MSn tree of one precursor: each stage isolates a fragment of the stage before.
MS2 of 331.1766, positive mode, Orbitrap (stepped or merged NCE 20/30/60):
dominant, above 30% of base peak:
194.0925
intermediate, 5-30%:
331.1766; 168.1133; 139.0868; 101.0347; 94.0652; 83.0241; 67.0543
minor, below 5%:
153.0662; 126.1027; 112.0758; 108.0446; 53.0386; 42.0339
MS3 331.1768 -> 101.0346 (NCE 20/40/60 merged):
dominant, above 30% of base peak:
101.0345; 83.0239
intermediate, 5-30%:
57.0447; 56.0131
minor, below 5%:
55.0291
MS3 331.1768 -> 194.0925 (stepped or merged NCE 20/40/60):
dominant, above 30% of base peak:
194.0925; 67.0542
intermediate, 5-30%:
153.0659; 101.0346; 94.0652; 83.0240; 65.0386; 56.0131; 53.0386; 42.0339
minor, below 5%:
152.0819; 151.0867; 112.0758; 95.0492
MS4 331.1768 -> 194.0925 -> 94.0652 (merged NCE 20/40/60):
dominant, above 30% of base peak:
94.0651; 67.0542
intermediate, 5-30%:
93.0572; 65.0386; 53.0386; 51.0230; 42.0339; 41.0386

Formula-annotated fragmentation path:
C17H23N4O3+ -(C8H11NO)-> C9H12N3O2+ -(C3H4N2O2)-> C6H8N+
1. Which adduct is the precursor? [M+H]+
2. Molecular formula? C17H22N4O3
3. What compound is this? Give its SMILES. CCOc1ccc(NC(=O)N2CCCC(c3nnc(C)o3)C2)cc1
